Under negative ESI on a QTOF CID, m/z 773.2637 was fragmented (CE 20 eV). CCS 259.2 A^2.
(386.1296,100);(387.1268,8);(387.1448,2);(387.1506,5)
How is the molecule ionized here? [2M-H]-
exact_mass_neutral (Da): 387.1365
Which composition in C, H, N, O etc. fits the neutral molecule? C18H21N5O3S
